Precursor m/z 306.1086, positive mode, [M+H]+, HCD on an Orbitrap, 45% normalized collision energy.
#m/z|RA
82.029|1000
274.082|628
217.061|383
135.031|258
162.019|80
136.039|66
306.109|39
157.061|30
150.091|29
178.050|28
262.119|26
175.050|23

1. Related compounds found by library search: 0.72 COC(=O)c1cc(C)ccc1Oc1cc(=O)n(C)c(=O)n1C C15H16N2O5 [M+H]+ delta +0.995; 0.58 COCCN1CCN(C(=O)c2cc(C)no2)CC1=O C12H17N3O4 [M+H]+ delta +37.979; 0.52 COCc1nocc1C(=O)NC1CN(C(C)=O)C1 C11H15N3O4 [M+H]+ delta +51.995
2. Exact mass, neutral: 305.1012
3. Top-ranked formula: C14H15N3O5
4. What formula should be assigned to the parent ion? C14H16N3O5+
5. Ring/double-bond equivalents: 9
6. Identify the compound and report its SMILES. COC(=O)Nc1cccc(Oc2cc(=O)n(C)c(=O)n2C)c1
